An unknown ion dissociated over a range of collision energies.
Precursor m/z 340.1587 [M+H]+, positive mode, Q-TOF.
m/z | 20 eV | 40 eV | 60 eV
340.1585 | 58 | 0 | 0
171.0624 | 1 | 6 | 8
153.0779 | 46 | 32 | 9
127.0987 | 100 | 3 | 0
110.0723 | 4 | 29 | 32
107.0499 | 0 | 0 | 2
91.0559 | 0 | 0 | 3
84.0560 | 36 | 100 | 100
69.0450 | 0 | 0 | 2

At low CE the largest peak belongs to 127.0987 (C5H11N4+); by high CE, 84.0560 (C3H6N3+) is largest.
FRAGMENTS: 127.0987 C5H11N4+; 84.0560 C3H6N3+
FORMULA: C15H19F2N5O2
SMILES: CC(NC(=O)NCc1cccc(OCC(F)F)c1)c1nncn1C
